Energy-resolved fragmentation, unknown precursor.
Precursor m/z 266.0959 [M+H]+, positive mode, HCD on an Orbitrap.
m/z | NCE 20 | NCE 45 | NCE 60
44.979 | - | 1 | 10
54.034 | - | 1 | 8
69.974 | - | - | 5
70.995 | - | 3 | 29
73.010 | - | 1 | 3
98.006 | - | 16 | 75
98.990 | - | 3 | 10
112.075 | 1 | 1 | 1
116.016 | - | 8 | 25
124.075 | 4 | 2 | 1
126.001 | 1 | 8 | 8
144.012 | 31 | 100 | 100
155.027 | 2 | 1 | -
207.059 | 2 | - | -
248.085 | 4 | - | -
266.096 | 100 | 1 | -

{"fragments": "98.006 C4H4NS+", "formula": "C12H15N3O2S", "smiles": "Cc1cc(C(=O)N2CCC3(CNC(=O)C3)C2)ns1"}
